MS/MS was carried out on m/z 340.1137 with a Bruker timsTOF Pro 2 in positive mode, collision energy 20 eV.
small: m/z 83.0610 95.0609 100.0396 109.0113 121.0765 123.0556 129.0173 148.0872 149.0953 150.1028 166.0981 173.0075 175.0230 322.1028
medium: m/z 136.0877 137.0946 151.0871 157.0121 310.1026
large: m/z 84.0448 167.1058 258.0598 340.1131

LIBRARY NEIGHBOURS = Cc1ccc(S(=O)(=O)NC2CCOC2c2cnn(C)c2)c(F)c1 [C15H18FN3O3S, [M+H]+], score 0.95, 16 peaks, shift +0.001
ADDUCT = [M+H]+
NEUTRAL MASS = 339.1053
FORMULA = C15H18FN3O3S
NEUTRAL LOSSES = CH2O (formaldehyde) to 310.1026
SMILES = N(C1CCOC1c1cnn(C)c1)S(=O)(=O)c1cccc(C)c1F
